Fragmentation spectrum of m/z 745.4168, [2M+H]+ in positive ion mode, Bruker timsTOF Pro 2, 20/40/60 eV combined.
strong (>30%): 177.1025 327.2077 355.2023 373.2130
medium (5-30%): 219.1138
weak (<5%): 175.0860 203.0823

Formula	C21H28N2O4
Fragments	373.2130 C21H29N2O4+, 355.2023 C21H27N2O3+, 327.2077 C20H27N2O2+, 219.1138 C12H15N2O2+, 203.0823 C11H11N2O2+, 177.1025 C10H13N2O+
Smiles	C(C(=O)O)C(C)(C(=O)Nc1ccc(N2CCCC2=O)cc1)C1CCCCC1
Name	3-cyclohexyl-3-methyl-3-{[4-(2-oxopyrrolidin-1-yl)phenyl]carbamoyl}propanoic acid
